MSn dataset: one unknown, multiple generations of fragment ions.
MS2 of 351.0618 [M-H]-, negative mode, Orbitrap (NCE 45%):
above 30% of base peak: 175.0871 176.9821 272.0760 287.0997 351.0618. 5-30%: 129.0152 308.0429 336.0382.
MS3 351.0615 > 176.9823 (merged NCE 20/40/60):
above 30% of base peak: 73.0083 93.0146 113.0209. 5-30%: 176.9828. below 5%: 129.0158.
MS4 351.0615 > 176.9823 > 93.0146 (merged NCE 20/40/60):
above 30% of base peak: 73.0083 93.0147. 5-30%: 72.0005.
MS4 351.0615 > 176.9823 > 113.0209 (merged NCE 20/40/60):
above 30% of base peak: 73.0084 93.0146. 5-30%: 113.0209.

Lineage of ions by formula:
C16H13F2N2O3S- -(C10H10N2O)-> C6H3F2O2S- -(FHO2S)-> C6H2F-
C16H13F2N2O3S- -(C10H10N2O)-> C6H3F2O2S- -(O2S)-> C6H3F2-
From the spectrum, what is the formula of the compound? C16H14F2N2O3S. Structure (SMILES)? CN1C(=O)CCc2cc(NS(=O)(=O)c3cc(F)cc(F)c3)ccc21.
